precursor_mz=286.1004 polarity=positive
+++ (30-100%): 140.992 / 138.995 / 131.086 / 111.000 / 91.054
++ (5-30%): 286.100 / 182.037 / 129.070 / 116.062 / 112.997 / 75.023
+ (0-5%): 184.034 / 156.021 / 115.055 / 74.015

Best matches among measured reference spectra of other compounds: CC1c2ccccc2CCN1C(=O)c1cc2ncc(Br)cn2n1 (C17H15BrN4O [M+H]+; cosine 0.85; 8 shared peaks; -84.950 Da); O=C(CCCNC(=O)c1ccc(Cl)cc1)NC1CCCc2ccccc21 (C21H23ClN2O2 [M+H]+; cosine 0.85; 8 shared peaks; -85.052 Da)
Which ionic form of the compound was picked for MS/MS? [M+H-H2O]+
Which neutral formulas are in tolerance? C9H20Cl2FN5O (+2.6 ppm), C17H18ClNO2 (+3.6 ppm), C9H23Cl2N5S (-4.7 ppm); 45 CHNOPSFCl formulas within 10 ppm
Proposed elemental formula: C17H18ClNO2
Diagnostic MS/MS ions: 91.054 = benzyl/tropylium
2D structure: CC(NC(=O)c1ccccc1Cl)C(O)Cc1ccccc1
MS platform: Bruker timsTOF Pro 2
Energy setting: 20/40/60 eV combined
Collision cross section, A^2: 163.3
